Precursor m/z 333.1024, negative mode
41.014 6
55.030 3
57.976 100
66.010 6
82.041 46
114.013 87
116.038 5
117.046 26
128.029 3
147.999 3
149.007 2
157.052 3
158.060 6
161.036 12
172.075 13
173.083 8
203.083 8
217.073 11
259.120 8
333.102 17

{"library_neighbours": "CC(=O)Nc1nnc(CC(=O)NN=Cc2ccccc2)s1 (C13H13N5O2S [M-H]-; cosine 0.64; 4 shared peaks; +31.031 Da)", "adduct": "[M-H]-", "neutral_mass": "334.1100", "formula": "C15H18N4O3S", "precursor_ion": "C15H17N4O3S-", "fragments": "114.013 C3H4N3S-; 82.041 C3H4N3-; 66.010 C2N3-; 57.976 CNS-", "rdbe": "9", "name": "isopropyl 3-({[(4-methyl-4H-1,2,4-triazol-3-yl)sulfanyl]acetyl}amino)benzoate", "smiles": "c1cc(NC(=O)CSc2nncn2C)cc(C(=O)OC(C)C)c1", "instrument": "Orbitrap ID-X, MSn scans merged into one pseudo-MS2", "collision_energy": "stepped or merged NCE 20/30/40/60"}
